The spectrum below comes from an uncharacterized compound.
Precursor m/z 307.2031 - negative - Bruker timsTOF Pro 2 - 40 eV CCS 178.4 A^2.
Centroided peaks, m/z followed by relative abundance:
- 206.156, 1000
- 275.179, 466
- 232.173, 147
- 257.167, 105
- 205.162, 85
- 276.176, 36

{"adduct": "[M-H]-", "formula": "C17H28N2O3", "smiles": "COCC(NC(=O)C12CC3CC(C)(CC(C)(C3)C1)C2)C(N)=O", "name": "2-[(3,5-dimethyladamantan-1-yl)formamido]-3-methoxypropanamide"}
